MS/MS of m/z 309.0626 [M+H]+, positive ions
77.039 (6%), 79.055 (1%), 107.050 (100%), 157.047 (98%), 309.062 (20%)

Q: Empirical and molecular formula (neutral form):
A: C13H10F2N4OS
Q: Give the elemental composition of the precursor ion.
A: C13H11F2N4OS+
Q: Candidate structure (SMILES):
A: FC(F)Oc1ccc(CSc2ncnc3[nH]cnc23)cc1
Q: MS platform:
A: Bruker timsTOF Pro 2
Q: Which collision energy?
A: 20/40/60 eV combined
Q: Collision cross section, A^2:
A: 171.3
